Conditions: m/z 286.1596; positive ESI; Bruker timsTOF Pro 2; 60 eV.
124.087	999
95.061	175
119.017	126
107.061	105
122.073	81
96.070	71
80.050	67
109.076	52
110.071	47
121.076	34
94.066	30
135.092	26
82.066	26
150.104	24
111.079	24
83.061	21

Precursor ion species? [M+H]+
Which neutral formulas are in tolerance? C10H24FN3O3S (+0.3 ppm), C13H23N3O2S (+4.3 ppm), C11H25FNO4P (+6.3 ppm), C10H21F2N3O4 (+8.1 ppm), C18H23NS (-9.8 ppm); 18 CHNOPSFCl formulas within 10 ppm
Which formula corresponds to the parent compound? C13H23N3O2S
Functional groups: sulfone, pyrazole
Structure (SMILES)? Cc1nn(C2CCS(=O)(=O)C2)c(C)c1NCC(C)C
What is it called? 3-{3,5-dimethyl-4-[(2-methylpropyl)amino]-1H-pyrazol-1-yl}-1lambda6-thiolane-1,1-dione
